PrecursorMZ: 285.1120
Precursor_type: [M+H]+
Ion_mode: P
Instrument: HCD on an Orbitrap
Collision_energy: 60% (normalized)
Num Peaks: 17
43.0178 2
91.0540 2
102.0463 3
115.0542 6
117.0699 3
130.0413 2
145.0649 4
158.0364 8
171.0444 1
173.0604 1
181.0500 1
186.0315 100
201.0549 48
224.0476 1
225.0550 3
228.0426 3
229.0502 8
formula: C17H16O4
diagnostic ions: 91.0540 = benzyl/tropylium
smiles: COc1c2ccoc2c(CC=C(C)C)c2oc(=O)ccc12
name: Swietenocoumarin B
